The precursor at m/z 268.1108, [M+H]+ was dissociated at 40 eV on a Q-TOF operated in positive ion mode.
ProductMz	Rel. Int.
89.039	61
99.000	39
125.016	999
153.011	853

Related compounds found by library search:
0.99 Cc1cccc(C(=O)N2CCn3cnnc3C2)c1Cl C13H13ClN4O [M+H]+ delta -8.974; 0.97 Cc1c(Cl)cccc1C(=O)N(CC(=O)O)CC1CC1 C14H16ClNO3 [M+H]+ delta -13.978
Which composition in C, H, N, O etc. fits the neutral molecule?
C14H18ClNO2
Annotate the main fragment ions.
153.011 C8H6ClO+, 125.016 C7H6Cl+, 89.039 C7H5+
Assigned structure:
Cc1c(Cl)cccc1C(=O)NC(C)C1CCOC1
